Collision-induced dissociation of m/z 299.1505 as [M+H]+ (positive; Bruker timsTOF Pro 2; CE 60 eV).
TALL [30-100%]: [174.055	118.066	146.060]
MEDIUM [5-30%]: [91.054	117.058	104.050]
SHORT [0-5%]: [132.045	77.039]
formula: C16H18N4O2
smiles: O=C1CCc2cc(C(=O)NCCCn3ccnc3)ccc2N1
name: N-[3-(1H-imidazol-1-yl)propyl]-2-oxo-1,2,3,4-tetrahydroquinoline-6-carboxamide
